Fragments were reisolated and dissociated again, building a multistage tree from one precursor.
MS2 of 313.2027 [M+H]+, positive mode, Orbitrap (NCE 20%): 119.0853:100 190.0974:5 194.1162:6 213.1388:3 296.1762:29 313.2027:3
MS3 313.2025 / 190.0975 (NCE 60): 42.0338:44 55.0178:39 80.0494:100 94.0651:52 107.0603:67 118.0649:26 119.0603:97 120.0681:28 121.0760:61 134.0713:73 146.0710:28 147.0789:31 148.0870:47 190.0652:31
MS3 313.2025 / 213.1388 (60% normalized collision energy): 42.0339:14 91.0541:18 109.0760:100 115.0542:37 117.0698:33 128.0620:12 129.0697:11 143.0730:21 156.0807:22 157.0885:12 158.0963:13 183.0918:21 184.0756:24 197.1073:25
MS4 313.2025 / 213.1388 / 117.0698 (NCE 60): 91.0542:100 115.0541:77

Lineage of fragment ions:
C18H25N4O+, minus C8H13N gives C10H12N3O+
C18H25N4O+, minus C4H8N2O gives C14H17N2+, minus C5H8N2 gives C9H9+
FORMULA: C18H24N4O
SMILES: CCc1cccc(CNC2CCC(=O)NC2c2cnn(C)c2)c1
